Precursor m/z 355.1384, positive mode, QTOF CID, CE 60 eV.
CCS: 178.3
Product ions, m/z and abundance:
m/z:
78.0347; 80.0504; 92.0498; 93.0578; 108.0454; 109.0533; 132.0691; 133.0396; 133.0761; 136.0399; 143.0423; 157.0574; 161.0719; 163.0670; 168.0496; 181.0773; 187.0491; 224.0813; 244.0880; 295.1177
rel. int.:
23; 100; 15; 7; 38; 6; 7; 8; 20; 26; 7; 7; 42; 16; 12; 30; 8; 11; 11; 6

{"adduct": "[M+H]+", "formula": "C16H17F3N4O2", "groups": "amide, pyridine, piperidine, imidazole, trifluoromethyl", "smiles": "Cn1ccc(C(=O)N2CCCC(c3ncc(C(F)(F)F)[nH]3)C2)cc1=O"}
